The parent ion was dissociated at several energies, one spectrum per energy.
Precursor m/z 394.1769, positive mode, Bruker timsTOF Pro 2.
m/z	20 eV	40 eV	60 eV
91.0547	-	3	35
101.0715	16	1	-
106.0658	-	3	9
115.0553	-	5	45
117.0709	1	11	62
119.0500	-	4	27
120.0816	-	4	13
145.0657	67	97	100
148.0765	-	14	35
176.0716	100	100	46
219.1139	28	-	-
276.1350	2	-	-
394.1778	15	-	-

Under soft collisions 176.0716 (C10H10NO2+) leads; under hard collisions 145.0657 (C10H9O+) leads.
{"adduct": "[M+H]+", "formula": "C22H23N3O4", "smiles": "CC(NC(=O)N(C)C(C)c1cc2ccccc2o1)c1ccc2c(c1)NC(=O)CO2", "name": "3-[1-(1-benzofuran-2-yl)ethyl]-3-methyl-1-[1-(3-oxo-3,4-dihydro-2H-1,4-benzoxazin-6-yl)ethyl]urea"}
